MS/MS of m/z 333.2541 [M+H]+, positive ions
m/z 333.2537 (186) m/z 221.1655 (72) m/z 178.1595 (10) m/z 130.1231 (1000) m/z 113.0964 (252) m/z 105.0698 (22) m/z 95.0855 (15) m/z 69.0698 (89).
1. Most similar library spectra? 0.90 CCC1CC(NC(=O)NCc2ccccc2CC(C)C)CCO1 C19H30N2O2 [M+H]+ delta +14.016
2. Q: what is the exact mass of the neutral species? 332.2464
3. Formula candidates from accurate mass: C20H32N2O2 (+1.3 ppm), C17H33FN2O3 (-2.1 ppm), C13H29FN8O (+6.0 ppm), C16H28N8 (+9.4 ppm), C15H30F2N6 (-9.6 ppm); 11 CHNOPSFCl formulas within 10 ppm
4. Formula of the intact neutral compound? C20H32N2O2
5. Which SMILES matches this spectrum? CC1CC(NC(=O)NC(Cc2ccccc2)C(C)(C)C)CC(C)O1
6. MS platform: Bruker timsTOF Pro 2
7. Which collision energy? 20 eV
8. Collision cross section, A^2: 180.1
